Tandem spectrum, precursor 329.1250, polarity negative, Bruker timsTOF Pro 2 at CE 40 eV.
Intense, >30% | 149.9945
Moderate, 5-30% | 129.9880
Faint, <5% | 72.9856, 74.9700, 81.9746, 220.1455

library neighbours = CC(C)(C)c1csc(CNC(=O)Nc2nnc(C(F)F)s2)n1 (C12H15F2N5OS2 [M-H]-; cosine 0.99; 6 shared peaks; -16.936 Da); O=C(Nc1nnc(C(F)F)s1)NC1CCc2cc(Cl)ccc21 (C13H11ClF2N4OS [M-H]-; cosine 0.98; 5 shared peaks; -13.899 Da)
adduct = [M-H]-
formula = C14H20F2N4OS
fragments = 149.9945 C3H2F2N3S-, 129.9880 C3HFN3S-
rdbe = 6
groups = urea
smiles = FC(F)c1nnc(NC(=O)NC2CC3CCC2(C)C3(C)C)s1
name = 1-[5-(difluoromethyl)-1,3,4-thiadiazol-2-yl]-3-{1,7,7-trimethylbicyclo[2.2.1]heptan-2-yl}urea
